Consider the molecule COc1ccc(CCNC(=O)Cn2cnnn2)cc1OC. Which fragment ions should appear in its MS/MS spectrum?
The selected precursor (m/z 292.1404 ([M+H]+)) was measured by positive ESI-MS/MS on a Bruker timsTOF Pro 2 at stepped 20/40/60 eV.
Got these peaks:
236.140 | 3
180.102 | 6 <C10H14NO2+>
165.092 | 100 <C10H13O2+>
150.068 | 37
149.060 | 4 <C9H9O2+>
135.080 | 5 <C9H11O+>
135.044 | 16 <C8H7O2+>
134.072 | 15
133.065 | 8 <C9H9O+>
131.049 | 3 <C9H7O+>
121.065 | 13 <C8H9O+>
120.057 | 7
119.049 | 10 <C8H7O+>
118.042 | 5
107.049 | 13 <C7H7O+>
105.070 | 11 <C8H9+>
103.054 | 11 <C8H7+>
91.055 | 15 <C7H7+>
79.054 | 11 <C6H7+>
77.039 | 11 <C6H5+>
